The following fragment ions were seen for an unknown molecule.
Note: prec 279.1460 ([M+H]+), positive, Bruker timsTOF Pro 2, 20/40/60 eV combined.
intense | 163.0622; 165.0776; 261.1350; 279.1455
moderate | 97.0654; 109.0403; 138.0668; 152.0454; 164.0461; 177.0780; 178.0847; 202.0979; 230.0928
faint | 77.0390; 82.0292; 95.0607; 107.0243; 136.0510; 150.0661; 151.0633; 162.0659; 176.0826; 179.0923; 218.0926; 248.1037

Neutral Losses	H2O (water) to 261.1350
Formula	C13H18N4O3
Smiles	Cc1noc2ncnc(N(C)CC3(O)CCOCC3)c12
